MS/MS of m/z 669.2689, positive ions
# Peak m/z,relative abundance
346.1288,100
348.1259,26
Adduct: [2M+Na]+
Formula: C16H22ClN3O2
Rdbe: 7
Instrument: Bruker timsTOF Pro 2
Collision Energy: 20 eV
Ccs: 243.8
